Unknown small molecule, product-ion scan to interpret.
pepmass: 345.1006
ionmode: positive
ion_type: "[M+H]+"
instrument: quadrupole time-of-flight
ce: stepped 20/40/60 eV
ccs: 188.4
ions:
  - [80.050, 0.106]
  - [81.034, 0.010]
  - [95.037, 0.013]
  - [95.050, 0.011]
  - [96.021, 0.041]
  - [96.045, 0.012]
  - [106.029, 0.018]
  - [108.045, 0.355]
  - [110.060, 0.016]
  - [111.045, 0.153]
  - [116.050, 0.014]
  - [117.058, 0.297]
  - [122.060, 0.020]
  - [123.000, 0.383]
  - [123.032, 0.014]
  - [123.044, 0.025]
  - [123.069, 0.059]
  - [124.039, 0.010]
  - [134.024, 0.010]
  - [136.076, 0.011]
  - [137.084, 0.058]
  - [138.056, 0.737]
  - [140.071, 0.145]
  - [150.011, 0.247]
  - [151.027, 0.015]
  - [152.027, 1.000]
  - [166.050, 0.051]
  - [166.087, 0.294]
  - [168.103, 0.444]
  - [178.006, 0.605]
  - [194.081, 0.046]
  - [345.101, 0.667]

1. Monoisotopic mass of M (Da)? 344.0928
2. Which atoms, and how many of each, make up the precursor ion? C18H18ClN2O3+
3. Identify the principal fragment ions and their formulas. 178.006 C9H5ClNO+, 152.027 C8H7ClN+, 138.056 C7H8NO2+
4. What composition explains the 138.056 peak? C7H8NO2+
5. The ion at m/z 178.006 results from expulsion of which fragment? C9H13NO2
6. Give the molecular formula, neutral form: C18H17ClN2O3
7. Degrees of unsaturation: 11
8. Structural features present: amide; methoxy; benzene ring; indole; aryl chloride
9. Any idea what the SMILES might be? CCOc1ccc(NC(=O)c2cc3ccc(Cl)cc3[nH]2)cc1OC
